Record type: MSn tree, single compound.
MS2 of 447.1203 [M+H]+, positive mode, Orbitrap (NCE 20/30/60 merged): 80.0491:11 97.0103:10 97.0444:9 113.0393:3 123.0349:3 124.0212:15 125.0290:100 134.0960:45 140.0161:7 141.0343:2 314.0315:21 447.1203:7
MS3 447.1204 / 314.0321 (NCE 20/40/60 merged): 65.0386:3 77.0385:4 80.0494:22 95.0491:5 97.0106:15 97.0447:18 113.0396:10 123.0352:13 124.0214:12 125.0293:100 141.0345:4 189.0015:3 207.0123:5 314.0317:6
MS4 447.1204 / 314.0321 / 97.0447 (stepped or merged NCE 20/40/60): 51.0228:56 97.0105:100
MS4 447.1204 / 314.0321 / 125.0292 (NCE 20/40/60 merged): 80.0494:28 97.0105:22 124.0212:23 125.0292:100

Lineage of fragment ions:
C22H24FN2O3S2+, minus C9H11N gives C13H13FNO3S2+, minus C7H7NO3S2 gives C6H6F+
C22H24FN2O3S2+, minus C9H11N gives C13H13FNO3S2+, minus C7H6FO3S gives C6H7NS+
What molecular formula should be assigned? C22H23FN2O3S2. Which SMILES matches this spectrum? C1CN(C(CNS(=O)(=O)c2cc(F)ccc2OC)c2cccs2)Cc2ccccc21.
